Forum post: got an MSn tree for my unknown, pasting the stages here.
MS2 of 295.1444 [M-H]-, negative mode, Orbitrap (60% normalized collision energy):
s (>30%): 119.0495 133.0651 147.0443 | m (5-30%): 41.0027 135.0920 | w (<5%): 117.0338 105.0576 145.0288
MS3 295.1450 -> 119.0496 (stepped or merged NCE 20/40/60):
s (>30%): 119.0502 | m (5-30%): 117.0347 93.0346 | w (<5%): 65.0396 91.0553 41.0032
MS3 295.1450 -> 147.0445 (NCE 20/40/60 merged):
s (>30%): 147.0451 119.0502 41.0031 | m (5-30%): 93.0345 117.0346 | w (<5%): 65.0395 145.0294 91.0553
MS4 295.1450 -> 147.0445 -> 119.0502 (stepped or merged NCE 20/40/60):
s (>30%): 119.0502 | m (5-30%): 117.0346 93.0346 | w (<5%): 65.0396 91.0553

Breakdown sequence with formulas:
C18H19N2O2- -(C10H12N2O)-> C8H7O-
C18H19N2O2- -(C9H12N2)-> C9H7O2- -(CO)-> C8H7O-
{"formula": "C18H20N2O2", "smiles": "c12ccccc1OCC(C(=O)Nc1cccc(CNC)c1)C2"}
